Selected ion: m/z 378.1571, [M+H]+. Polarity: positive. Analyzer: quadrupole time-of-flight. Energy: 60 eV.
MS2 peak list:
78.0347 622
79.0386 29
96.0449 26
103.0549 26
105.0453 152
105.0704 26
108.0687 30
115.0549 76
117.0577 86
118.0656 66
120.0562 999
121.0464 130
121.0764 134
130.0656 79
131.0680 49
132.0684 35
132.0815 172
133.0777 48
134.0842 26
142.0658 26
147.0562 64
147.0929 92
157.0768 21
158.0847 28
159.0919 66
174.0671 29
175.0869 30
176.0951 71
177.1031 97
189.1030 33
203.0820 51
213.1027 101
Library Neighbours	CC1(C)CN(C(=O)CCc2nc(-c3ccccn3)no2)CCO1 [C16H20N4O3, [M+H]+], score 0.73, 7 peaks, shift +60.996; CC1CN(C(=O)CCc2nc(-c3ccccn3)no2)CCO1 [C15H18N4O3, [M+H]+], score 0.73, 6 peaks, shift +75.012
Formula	C20H19N5O3
Fragments	132.0815 C9H10N+, 121.0764 C7H9N2+, 120.0562 C6H6N3+, 105.0453 C6H5N2+, 78.0347 C5H4N+
Groups	amide; lactam; benzene ring; pyridine
Smiles	O=C(CCc1nc(-c2ccccn2)no1)Nc1ccc2c(c1)CCCC(=O)N2
